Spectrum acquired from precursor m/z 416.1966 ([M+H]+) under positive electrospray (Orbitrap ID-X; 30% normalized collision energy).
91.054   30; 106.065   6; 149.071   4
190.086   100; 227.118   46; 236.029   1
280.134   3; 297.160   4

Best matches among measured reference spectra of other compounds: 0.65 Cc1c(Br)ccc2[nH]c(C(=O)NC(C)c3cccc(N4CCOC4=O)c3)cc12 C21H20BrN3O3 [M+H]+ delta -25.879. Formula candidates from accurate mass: C23H27F2N3S (-0.1 ppm), C25H25N3O3 (-0.6 ppm), C20H26ClN7O (+1.4 ppm); 53 CHNOPSFCl formulas within 5 ppm. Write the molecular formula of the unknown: C25H25N3O3. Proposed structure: COc1ccc(N2CC(NC(=O)N(Cc3ccccc3)c3ccccc3)CC2=O)cc1.
